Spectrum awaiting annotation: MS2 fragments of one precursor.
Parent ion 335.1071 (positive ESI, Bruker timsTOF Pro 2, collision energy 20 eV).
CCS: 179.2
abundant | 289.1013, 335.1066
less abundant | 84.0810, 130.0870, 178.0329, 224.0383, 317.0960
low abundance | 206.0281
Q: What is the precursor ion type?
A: [M+H]+
Q: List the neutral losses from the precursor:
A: H2O (water) to 317.0960; CH2O2 (formic acid (or H2O + CO)) to 289.1013
Q: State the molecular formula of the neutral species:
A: C16H18N2O4S
Q: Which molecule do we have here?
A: (2R)-1-{2-[5-methyl-2-(thiophen-2-yl)-1,3-oxazol-4-yl]acetyl}piperidine-2-carboxylic acid
Q: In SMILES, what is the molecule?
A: c1(CC(=O)N2CCCCC2C(=O)O)nc(-c2cccs2)oc1C
